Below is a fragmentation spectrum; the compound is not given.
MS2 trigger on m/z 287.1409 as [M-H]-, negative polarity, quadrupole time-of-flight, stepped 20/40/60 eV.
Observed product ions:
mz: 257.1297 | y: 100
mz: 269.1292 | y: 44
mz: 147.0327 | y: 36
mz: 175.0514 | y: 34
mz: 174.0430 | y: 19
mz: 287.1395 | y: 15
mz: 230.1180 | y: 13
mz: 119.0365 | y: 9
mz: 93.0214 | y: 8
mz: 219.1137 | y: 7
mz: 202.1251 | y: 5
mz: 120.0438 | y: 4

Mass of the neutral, [M-H]- basis: 287.1409 + 1.0073 = 288.1482 Da
How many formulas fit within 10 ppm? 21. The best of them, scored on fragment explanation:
C11H23F3N2OS -0.5 ppm, 92%
C16H20N2O3 +2.7 ppm, 98%
C11H21ClN6O +5.7 ppm, 90%
C9H17FN8O2 +8.1 ppm, 88%
Going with C16H20N2O3 here - most fragments fit it, +2.7 ppm off, RDBE 8.
Interpreting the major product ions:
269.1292 C16H17N2O2-, loss of water (H2O)
257.1297 C15H17N2O2-, loss of formaldehyde (CH2O)
175.0514 C9H7N2O2-, loss of C7H12O
174.0430 C9H6N2O2-, loss of C7H13O
147.0327 C8H5NO2-, loss of C8H14NO
119.0365 C7H5NO-, loss of C9H14NO2
93.0214 C5H3NO-, loss of C11H16NO2
In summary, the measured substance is O=C(NCC#CCO)c1ccnc(OC2CCCCC2)c1, of composition C16H20N2O3.
